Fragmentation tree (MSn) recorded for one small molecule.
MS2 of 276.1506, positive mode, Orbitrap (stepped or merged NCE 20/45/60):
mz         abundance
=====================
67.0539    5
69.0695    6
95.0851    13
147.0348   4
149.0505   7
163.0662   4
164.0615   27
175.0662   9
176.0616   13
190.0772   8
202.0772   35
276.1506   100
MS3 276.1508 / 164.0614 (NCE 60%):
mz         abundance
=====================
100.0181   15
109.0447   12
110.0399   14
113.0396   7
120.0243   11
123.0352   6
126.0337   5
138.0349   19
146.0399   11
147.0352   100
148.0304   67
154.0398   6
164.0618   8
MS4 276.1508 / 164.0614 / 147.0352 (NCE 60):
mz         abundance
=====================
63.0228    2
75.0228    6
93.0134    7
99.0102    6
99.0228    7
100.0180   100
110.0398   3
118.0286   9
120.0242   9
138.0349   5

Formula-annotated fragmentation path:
C15H19FN3O+, minus C7H12O gives C8H7FN3+, minus H3N gives C8H4FN2+
1. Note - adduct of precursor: [M+H]+
2. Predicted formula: C15H18FN3O
3. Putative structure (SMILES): CC1(C)CCC(CNc2ncnc3ccc(F)cc23)O1
